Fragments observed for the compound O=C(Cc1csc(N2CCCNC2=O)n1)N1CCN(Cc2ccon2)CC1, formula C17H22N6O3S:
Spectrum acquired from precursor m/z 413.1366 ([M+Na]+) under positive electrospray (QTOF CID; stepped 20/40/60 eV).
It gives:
Intense [above 30% of base peak]	196.0557, 279.0900, 413.1378
Moderate [5-30%]	224.0451, 246.0301, 267.0898, 322.1276, 344.1117
Collision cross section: 186.9
